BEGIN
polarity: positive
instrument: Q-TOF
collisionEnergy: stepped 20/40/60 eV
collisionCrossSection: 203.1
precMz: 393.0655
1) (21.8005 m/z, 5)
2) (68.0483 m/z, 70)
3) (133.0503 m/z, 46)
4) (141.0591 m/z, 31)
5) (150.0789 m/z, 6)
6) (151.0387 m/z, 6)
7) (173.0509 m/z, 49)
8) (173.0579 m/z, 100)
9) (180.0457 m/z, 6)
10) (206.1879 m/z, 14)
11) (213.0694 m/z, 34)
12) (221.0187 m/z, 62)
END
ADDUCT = [M+H]+
FORMULA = C16H16ClF3N2O2S
GROUPS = secondary amine; sulfonamide; benzene ring; trifluoromethyl; aryl chloride
SMILES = CC(NCc1ccc(S(N)(=O)=O)c(Cl)c1)c1cccc(C(F)(F)F)c1
NAME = 2-chloro-4-[({1-[3-(trifluoromethyl)phenyl]ethyl}amino)methyl]benzene-1-sulfonamide
